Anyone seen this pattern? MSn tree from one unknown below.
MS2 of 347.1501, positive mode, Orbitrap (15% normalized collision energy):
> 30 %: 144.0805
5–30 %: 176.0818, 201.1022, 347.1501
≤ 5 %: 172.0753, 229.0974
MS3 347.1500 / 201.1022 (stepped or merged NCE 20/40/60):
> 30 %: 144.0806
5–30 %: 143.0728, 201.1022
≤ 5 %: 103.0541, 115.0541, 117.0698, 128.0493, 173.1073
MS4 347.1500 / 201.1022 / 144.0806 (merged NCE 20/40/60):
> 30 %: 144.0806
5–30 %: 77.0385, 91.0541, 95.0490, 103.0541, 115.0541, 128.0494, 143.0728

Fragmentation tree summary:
C20H19N4O2+, minus C8H6N2O gives C12H13N2O+, minus C2H3NO gives C10H10N+
1. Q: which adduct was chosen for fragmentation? [M+H]+
2. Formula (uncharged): C20H18N4O2
3. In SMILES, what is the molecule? Cn1cc(CC(=O)NCc2nc(-c3ccccc3)no2)c2ccccc21
